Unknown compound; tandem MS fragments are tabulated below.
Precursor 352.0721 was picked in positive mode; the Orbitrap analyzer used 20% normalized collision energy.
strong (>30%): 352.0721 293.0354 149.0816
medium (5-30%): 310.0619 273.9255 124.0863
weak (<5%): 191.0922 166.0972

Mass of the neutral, [M+H]+ basis: 352.0721 - 1.0073 = 351.0648 Da
Formula: C15H15Cl2N5O, -1.5 ppm, RDBE 10 (one of 59 candidates at 5 ppm).
Taking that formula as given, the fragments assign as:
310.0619 C13H14Cl2N5+, loss of ketene (C2H2O)
293.0354 C13H11Cl2N4+, loss of C2H5NO
191.0922 C9H11N4O+, loss of C6H5Cl2N
149.0816 C7H9N4+, loss of C8H7Cl2NO
124.0863 C6H10N3+, loss of C9H6Cl2N2O
These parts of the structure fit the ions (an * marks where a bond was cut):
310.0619 *N=C(Nc1nc(C)cc(C)n1)Nc1ccc(Cl)cc1Cl
191.0922 *C(=NC(C)=O)Nc1nc(C)cc(C)n1
149.0816 *N=C(*)Nc1nc(C)cc(C)n1
124.0863 *Nc1nc(C)cc(C)n1
Answer: C15H15Cl2N5O, CC(=O)N=C(Nc1nc(C)cc(C)n1)Nc1ccc(Cl)cc1Cl
